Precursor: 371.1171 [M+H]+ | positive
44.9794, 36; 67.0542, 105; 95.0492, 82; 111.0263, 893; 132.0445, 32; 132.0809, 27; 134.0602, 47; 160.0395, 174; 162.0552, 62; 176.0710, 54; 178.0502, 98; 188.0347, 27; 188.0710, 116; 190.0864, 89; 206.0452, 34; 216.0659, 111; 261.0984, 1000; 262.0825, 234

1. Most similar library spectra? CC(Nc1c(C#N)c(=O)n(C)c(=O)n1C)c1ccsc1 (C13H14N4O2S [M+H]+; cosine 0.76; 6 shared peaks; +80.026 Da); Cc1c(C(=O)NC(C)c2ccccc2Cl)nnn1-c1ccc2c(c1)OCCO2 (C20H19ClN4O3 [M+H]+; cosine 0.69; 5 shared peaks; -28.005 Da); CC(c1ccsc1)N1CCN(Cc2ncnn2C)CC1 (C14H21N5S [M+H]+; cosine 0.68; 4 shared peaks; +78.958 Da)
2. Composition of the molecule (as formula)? C18H18N4O3S
3. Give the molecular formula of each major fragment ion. 261.0984 C12H13N4O3+; 111.0263 C6H7S+; 95.0492 C6H7O+
4. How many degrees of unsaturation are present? 12
5. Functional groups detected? amide; benzene ring; thiophene
6. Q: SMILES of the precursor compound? Cc1c(C(=O)NC(C)c2ccsc2)nnn1-c1ccc2c(c1)OCCO2
7. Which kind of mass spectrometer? Orbitrap ID-X
8. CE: merged NCE 15/20/60
